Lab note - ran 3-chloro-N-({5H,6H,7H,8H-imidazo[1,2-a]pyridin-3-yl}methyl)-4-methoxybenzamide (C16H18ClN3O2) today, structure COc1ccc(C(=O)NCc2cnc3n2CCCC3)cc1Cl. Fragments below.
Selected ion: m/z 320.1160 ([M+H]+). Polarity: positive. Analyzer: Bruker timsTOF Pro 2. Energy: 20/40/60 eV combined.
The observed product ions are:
320.1171; 100 / 135.0920; 41 / 150.1030; 17 / 169.0056; 15 / 305.0930; 10 / 123.0920; 9 / 122.0738; 5 / 270.1241; 4
